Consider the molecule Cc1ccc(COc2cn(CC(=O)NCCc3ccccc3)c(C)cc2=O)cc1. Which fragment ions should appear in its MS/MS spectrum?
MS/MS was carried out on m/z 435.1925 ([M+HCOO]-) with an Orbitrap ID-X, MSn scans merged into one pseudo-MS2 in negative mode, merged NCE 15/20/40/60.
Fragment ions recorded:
INTENSE (>30%): 122.025 [C6H4NO2-], 137.048 [C7H7NO2-], 389.187 [C24H25N2O3-]
MODERATE (5-30%): 94.030 [C5H4NO-], 108.045 [C6H6NO-], 123.033 [C6H5NO2-], 136.040 [C7H6NO2-], 227.095 [C14H13NO2-]
